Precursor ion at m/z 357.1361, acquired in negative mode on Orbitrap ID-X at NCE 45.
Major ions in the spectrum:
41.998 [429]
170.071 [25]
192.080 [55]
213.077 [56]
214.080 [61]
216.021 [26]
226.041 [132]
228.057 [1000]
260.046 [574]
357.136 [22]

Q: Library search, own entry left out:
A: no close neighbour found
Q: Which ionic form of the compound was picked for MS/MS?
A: [M-H]-
Q: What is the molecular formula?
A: C20H23ClN2O2
Q: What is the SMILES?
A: CC(C(=O)NC(CO)C(C)C)c1ccc2c(c1)[nH]c1ccc(Cl)cc12
